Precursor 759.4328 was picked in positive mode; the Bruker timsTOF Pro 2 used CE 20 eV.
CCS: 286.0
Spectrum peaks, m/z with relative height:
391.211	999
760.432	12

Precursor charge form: [2M+Na]+
So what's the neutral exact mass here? 368.2212
Which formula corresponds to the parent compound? C21H28N4O2
Which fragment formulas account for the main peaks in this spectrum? 391.211 C21H28N4NaO2+
In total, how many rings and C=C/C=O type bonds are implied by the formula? 10
